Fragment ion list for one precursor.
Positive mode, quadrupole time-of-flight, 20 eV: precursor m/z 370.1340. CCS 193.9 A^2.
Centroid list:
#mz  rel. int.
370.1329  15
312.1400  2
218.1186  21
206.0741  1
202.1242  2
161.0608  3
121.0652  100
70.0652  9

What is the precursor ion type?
[M+H]+
What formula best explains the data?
C18H19N5O2S
Putative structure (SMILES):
COc1ccc(CN(C(=O)Cn2nnc(-c3cccs3)n2)C2CC2)cc1
Name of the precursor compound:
N-cyclopropyl-N-[(4-methoxyphenyl)methyl]-2-[5-(thiophen-2-yl)-2H-1,2,3,4-tetrazol-2-yl]acetamide
